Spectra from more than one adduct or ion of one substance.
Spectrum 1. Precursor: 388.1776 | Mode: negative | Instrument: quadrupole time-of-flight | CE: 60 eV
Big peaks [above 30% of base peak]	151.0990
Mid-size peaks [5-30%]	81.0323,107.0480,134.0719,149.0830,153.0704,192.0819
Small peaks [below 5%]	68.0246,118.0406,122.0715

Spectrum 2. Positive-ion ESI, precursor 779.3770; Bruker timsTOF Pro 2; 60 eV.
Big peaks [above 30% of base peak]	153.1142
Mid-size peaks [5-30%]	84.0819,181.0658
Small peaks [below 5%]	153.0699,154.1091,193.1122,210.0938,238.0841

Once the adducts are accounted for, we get 389.1849 from 388.1776 as [M-H]-, 389.1849 from 779.3770 as [2M+H]+.
Composition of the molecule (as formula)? C22H23N5O2. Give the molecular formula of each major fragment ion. from the [M-H]- precursor, 192.0819 C14H10N-, 153.0704 C12H9-, 151.0990 C7H11N4-, 149.0830 C7H9N4-, 134.0719 C7H8N3-. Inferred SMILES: O=C(NCC(=O)N1CCCCC1c1nc[nH]n1)c1ccc(-c2ccccc2)cc1.
